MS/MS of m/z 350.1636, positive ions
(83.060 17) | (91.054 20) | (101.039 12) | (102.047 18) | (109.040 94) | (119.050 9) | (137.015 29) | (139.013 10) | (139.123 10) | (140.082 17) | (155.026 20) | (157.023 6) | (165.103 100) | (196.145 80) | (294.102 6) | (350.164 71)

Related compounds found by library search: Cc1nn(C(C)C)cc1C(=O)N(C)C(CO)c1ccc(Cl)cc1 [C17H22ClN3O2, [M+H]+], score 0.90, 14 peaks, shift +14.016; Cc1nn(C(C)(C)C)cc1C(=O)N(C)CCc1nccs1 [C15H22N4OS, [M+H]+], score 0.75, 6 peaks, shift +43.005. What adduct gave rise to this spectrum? [M+H]+. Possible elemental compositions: C13H21F2N5O4 (+0.5 ppm), C18H24ClN3O2 (+1.8 ppm), C19H27NOS2 (+8.4 ppm); 54 CHNOPSFCl formulas within 10 ppm. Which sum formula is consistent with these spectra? C18H24ClN3O2. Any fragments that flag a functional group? 91.054 = benzyl/tropylium. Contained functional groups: amide; alcohol; benzene ring; pyrazole; aryl chloride. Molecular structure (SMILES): Cc1c(C(=O)N(C)C(CO)c2ccc(Cl)cc2)cnn1CC(C)C. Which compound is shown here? N-[1-(4-chlorophenyl)-2-hydroxyethyl]-N,5-dimethyl-1-(2-methylpropyl)-1H-pyrazole-4-carboxamide. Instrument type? Bruker timsTOF Pro 2. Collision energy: stepped 20/40/60 eV. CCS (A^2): 188.1.
